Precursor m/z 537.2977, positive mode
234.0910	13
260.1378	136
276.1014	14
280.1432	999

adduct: [2M+Na]+
formula: C12H20FN3O2
fragments: 280.1432 C12H20FN3NaO2+
rdbe: 4
instrument: Bruker timsTOF Pro 2
collision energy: 20/40/60 eV combined
ccs: 217.4
